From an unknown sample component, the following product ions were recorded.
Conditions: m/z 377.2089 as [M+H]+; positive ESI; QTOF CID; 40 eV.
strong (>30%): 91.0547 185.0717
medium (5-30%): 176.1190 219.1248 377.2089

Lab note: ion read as [M+H]+, so M = 377.2089 - 1.0073 = 376.2016 Da.
Exam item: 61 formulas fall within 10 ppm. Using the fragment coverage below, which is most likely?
C18H33O6P +0.4 ppm, 100%
C21H24N6O +1.2 ppm, 100%
C16H24F4N6 +4.7 ppm, 100%
C20H28N2O5 +4.8 ppm, 100%
Explained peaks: C21H24N6O ties C18H33O6P. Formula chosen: C21H24N6O (+1.2 ppm, RDBE 13).
Annotated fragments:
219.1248 C11H15N4O+, loss of C10H10N2
185.0717 C11H9N2O+, loss of C10H16N4
176.1190 C10H14N3+, loss of C11H11N3O
91.0547 C7H7+, loss of C14H18N6O; benzyl/tropylium
Substructures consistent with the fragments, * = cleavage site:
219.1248 *C(=O)N1CCCC(c2nnc3n2CCC3)C1
185.0717 *C(=O)c1cnn(Cc2ccccc2)c1
176.1190 *CCCC(C*)c1nnc2n1CCC2
91.0547 *Cc1ccccc1
Compound: n1nc(C2CCCN(C(=O)c3cnn(Cc4ccccc4)c3)C2)n2c1CCC2; Formula: C21H24N6O
